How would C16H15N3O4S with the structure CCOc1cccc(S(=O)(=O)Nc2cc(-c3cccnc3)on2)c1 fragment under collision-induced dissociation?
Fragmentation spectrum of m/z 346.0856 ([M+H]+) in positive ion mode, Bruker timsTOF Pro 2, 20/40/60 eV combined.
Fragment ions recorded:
79.0424 10 C5H5N+
104.0500 5
105.0454 19
117.0453 4 C7H5N2+
121.0402 80
144.0563 3 C8H6N3+
160.0511 7 C8H6N3O+
161.0588 100
346.0859 80 C16H16N3O4S+
